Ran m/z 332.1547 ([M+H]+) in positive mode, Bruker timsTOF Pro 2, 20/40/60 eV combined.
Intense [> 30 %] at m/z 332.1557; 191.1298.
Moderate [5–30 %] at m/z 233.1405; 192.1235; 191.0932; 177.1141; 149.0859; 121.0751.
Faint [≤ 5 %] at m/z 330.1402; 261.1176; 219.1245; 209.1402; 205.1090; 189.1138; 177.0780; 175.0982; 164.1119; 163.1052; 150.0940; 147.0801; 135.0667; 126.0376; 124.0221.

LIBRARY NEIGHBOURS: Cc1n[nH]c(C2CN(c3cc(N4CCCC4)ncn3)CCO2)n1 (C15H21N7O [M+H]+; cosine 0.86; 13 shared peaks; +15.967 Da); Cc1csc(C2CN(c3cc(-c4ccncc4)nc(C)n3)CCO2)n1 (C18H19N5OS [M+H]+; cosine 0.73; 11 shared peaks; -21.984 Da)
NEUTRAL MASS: 331.1467
CANDIDATE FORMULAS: C10H20F3N5O4 (+2.1 ppm), C16H21N5OS (+2.2 ppm), C12H27ClFN3O2S (-6.7 ppm), C9H26N5O4PS (+9.4 ppm); 42 CHNOPSFCl formulas within 10 ppm
FORMULA: C16H21N5OS
PRECURSOR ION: C16H22N5OS+
GROUPS: morpholine, pyrrolidine, thiazole, pyrimidine
SMILES: Cc1csc(C2CN(c3cc(N4CCCC4)ncn3)CCO2)n1
NAME: 2-(4-methyl-1,3-thiazol-2-yl)-4-[6-(pyrrolidin-1-yl)pyrimidin-4-yl]morpholine
